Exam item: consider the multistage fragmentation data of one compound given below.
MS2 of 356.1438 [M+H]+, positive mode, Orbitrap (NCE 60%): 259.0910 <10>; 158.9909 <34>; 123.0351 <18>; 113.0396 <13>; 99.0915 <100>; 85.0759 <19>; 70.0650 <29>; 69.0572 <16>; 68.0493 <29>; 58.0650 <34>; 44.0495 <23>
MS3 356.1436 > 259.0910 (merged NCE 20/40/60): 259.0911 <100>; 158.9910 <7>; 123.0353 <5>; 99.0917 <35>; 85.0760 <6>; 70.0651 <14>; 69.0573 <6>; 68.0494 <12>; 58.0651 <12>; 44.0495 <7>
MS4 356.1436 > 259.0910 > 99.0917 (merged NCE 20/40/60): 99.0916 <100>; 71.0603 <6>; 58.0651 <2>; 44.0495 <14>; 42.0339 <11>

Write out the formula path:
C16H23FN3O3S+ -(C5H7NO)-> C11H16FN2O2S+ -(C6H5FO2S)-> C5H11N2+
Question: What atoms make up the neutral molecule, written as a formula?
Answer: C16H22FN3O3S
Question: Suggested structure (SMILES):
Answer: O=C(NC1CCC1)N1CCCN(S(=O)(=O)c2ccc(F)cc2)CC1
